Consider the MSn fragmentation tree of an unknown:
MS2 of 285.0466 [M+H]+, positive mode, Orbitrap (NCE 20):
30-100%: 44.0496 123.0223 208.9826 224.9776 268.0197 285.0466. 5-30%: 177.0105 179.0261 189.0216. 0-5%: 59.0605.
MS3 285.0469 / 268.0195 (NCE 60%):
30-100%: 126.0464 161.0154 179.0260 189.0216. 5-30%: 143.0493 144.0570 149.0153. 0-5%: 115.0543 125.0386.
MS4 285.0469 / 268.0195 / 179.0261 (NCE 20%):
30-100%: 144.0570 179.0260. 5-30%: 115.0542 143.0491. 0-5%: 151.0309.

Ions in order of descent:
C12H14ClN2O2S+, minus H3N gives C12H11ClNO2S+
Formula	C12H13ClN2O2S
Name	N-(2-Aminoethyl)-5-chloronaphthalene-1-sulfonamide
Smiles	NCCNS(=O)(=O)c1cccc2c(Cl)cccc12
